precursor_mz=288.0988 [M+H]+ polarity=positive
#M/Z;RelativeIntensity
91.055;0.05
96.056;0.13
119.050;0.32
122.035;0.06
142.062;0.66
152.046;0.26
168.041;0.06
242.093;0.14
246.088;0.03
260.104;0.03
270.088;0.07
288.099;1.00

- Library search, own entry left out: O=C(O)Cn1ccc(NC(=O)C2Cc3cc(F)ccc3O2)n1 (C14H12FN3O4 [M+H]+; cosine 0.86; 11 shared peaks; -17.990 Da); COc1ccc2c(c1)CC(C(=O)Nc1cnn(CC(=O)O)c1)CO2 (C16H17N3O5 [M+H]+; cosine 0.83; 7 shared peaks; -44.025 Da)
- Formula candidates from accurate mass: C11H20ClF2NOS (-2.4 ppm), C14H13N3O4 (+3.2 ppm), C8H15F2N3O6 (-4.8 ppm), C8H14N7O3P (+6.8 ppm), C11H17N3O4S (-8.5 ppm); 34 CHNOPSFCl formulas within 10 ppm
- Which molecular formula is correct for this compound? C14H13N3O4
- Which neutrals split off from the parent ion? H2O (water) to 270.088, CH2O2 (formic acid (or H2O + CO)) to 242.093
- List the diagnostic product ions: 91.055 = benzyl/tropylium
- Candidate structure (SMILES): O=C(O)Cn1ccc(NC(=O)C2Cc3ccccc3O2)n1
- Structure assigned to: 2-[3-(2,3-dihydro-1-benzofuran-2-amido)-1H-pyrazol-1-yl]acetic acid
- Instrument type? Bruker timsTOF Pro 2
- Collision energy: 20 eV
- CCS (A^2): 168.9
